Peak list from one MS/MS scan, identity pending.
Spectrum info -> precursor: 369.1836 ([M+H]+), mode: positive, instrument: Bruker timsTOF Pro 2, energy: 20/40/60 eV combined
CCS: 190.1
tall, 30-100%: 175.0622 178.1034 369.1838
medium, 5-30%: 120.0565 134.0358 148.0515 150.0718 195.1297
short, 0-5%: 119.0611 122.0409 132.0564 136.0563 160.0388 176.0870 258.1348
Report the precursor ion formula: C19H22FN6O+. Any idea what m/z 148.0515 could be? C7H6N3O+. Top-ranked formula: C19H21FN6O. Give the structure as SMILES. Cn1cc(-c2n[nH]cc2C(=O)NC2CCCN(c3cccc(F)c3)C2)cn1.
